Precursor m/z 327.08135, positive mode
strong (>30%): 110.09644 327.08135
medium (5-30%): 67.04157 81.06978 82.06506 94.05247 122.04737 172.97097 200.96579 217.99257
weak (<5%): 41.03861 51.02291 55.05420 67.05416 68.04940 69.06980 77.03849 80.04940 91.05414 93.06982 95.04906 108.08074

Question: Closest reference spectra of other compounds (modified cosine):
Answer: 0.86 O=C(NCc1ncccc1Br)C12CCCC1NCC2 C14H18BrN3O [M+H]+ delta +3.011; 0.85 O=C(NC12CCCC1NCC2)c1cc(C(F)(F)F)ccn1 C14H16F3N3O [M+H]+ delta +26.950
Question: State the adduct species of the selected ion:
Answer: [M+H]+
Question: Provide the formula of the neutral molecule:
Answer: C13H19BrN4O
Question: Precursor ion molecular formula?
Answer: C13H20BrN4O+
Question: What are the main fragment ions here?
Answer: 217.99257 C6H9BrN3O+; 172.97097 C5H6BrN2+; 110.09644 C7H12N+; 82.06506 C5H8N+; 81.06978 C6H9+
Question: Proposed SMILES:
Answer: Cn1ncc(Br)c1CC(=O)NC12CCCC1NCC2
Question: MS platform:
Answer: Orbitrap ID-X, MSn scans merged into one pseudo-MS2
Question: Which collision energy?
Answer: stepped or merged NCE 20/40/45/60
